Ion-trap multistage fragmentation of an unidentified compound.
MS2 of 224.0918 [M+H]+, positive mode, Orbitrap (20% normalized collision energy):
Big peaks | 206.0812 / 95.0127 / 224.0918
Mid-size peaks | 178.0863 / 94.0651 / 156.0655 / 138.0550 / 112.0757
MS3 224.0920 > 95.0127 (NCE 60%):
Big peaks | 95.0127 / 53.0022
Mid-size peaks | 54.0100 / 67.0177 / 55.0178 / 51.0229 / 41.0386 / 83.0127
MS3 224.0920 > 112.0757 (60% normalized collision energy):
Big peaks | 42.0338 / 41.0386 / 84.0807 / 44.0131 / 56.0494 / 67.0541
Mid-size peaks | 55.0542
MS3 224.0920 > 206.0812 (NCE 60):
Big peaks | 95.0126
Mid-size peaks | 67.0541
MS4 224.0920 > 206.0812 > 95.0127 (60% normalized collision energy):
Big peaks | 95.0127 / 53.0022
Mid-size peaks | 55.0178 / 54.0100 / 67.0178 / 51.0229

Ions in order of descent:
C11H14NO4+ -(C6H11NO2)-> C5H3O2+
C11H14NO4+ -(C5H4O3)-> C6H10NO+
C11H14NO4+ -(H2O)-> C11H12NO3+ -(C6H9NO)-> C5H3O2+
formula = C11H13NO4
smiles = c1ccc(C(=O)N2CCCC(C(=O)O)C2)o1
